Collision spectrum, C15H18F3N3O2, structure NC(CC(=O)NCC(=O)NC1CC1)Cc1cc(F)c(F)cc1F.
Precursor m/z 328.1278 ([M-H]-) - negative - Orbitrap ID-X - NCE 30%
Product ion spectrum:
peak_mz | Height [%] | Annotation
41.998 | 5 | CNO-
113.072 | 100 | C5H9N2O-
139.051 | 36 | C6H7N2O2-
145.026 | 86 | C7H4F3-
151.036 | 19 | C9H5F2-
152.031 | 6 | C8H4F2N-
155.082 | 50 | C7H11N2O2-
171.042 | 46 | C9H6F3-
182.093 | 8 | C8H12N3O2-
